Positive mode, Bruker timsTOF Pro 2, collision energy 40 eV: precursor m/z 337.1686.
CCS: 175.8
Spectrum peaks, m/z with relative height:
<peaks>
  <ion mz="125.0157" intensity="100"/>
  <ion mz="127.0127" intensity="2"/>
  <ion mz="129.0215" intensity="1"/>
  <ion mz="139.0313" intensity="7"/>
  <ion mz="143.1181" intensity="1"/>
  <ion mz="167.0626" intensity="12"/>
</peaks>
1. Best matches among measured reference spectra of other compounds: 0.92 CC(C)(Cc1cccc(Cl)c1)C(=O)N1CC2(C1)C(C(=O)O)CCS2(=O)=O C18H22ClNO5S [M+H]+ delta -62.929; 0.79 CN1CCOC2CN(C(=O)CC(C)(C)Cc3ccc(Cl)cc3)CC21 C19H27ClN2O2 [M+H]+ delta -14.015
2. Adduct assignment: [M+H]+
3. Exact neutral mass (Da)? 336.1605
4. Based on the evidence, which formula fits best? C18H25ClN2O2
5. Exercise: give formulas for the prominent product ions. 167.0626 C10H12Cl+, 125.0157 C7H6Cl+
6. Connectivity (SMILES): CN1CCOC2CN(C(=O)C(C)(C)Cc3cccc(Cl)c3)CC21
